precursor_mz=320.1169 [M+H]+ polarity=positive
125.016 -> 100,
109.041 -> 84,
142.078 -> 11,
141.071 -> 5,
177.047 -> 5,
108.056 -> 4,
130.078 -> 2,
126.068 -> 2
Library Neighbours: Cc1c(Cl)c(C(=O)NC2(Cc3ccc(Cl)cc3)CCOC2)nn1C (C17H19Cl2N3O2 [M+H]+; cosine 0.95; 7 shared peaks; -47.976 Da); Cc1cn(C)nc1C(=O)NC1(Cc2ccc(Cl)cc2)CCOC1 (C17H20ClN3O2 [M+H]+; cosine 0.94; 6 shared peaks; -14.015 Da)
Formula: C16H18ClN3O2
Precursor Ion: C16H19ClN3O2+
Diagnostic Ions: 125.016 = chlorobenzyl
Name: N-{3-[(4-chlorophenyl)methyl]oxolan-3-yl}-3-methyl-1H-pyrazole-5-carboxamide
Smiles: Cc1cc(C(=O)NC2(Cc3ccc(Cl)cc3)CCOC2)[nH]n1
Instrument: Bruker timsTOF Pro 2
Collision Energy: 40 eV
Ccs: 172.3
